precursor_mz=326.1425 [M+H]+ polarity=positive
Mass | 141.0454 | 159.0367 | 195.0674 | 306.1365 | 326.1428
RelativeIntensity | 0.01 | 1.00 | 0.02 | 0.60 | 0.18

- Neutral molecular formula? C14H17F2N5O2
- For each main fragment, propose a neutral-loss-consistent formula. 306.1365 C14H17FN5O2+; 159.0367 C6H5F2N2O+
- In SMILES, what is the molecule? Cc1noc(C2CCN(C(=O)c3cnn(C)c3C(F)F)CC2)n1
- What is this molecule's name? 1-[5-(difluoromethyl)-1-methyl-1H-pyrazole-4-carbonyl]-4-(3-methyl-1,2,4-oxadiazol-5-yl)piperidine
- Which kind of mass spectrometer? Bruker timsTOF Pro 2
- Which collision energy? 20 eV
- CCS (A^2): 173.6
